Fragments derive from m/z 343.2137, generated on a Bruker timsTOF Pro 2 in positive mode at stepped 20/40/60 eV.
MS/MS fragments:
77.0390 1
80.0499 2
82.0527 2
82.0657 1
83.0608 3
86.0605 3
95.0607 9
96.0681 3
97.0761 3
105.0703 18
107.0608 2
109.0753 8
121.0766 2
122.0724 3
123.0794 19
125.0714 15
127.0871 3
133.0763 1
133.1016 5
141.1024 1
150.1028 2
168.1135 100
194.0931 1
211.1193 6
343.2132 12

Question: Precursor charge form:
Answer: [M+H]+
Question: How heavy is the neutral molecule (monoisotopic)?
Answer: 342.2056
Question: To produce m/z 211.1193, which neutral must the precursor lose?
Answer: C10H12
Question: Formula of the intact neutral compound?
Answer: C19H26N4O2
Question: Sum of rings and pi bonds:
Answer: 9
Question: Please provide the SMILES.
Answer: Cc1ccc(C(C)CNC(=O)N2CCOC(c3cnn(C)c3)C2)cc1
Question: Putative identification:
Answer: 2-(1-methyl-1H-pyrazol-4-yl)-N-[2-(4-methylphenyl)propyl]morpholine-4-carboxamide
